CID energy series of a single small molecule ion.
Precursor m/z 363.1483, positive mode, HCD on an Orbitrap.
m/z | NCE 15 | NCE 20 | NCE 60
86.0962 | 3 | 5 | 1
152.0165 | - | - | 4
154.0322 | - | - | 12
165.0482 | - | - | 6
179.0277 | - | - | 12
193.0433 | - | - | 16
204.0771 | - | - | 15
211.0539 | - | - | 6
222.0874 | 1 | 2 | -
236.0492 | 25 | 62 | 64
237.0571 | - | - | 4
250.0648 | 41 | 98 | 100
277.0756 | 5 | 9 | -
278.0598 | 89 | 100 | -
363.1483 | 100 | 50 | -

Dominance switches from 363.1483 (C17H23N4O3S+) to 250.0648 (C11H12N3O2S+) across the collision energy range.
Q: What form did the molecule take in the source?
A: [M+H]+
Q: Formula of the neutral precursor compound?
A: C17H22N4O3S
Q: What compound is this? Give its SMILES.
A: Cc1cnc2c(c1SCC(=O)NC1CCCC1)c(=O)n(C)c(=O)n2C
